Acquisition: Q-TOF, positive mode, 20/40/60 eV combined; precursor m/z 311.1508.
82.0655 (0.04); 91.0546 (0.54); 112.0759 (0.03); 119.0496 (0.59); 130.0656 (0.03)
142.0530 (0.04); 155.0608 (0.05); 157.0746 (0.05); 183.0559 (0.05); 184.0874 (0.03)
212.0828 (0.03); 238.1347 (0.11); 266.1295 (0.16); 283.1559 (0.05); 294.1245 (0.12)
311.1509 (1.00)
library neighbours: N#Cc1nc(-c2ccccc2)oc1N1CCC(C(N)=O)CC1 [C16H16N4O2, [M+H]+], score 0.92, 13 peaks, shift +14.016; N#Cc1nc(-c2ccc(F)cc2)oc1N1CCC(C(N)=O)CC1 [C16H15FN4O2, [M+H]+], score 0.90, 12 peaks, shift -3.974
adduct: [M+H]+
formula: C17H18N4O2
fragments: 294.1245 C17H16N3O2+; 266.1295 C16H16N3O+; 91.0546 C7H7+
smiles: Cc1ccc(-c2nc(C#N)c(N3CCC(C(N)=O)CC3)o2)cc1
